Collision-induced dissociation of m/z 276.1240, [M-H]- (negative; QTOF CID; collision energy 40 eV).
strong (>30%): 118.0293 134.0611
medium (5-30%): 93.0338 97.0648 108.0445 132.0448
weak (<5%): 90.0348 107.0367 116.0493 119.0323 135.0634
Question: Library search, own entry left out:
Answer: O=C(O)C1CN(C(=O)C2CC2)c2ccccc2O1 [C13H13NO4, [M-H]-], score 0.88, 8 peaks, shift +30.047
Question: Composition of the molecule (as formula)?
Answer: C15H19NO4
Question: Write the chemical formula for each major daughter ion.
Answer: 134.0611 C8H8NO-, 132.0448 C8H6NO-, 118.0293 C7H4NO-, 108.0445 C6H6NO-, 97.0648 C6H9O-
Question: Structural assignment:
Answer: CC(C)(CC(=O)O)CC(=O)N1CCOc2ccccc21
